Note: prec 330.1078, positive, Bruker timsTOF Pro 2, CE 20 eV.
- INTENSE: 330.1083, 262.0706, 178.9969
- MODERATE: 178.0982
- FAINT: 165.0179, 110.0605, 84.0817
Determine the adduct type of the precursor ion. [M+H]+. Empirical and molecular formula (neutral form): C17H16FN3OS. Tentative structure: O=C(c1cc2c(F)cccc2s1)N1CCCC(n2cccn2)C1. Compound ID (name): 1-(4-fluoro-1-benzothiophene-2-carbonyl)-3-(1H-pyrazol-1-yl)piperidine.
